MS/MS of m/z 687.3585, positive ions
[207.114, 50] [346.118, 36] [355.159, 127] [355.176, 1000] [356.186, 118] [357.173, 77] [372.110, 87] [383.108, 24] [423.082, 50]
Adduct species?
[2M+Na]+
Write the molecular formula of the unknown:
C17H24N4O3
Can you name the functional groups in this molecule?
amide, pyrazole
Any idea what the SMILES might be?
CCc1cnc(CNC(=O)c2c3c(nn2CC)C(C)OC(C)C3)o1
Instrument:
Bruker timsTOF Pro 2
Which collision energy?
60 eV
Collision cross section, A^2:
264.4
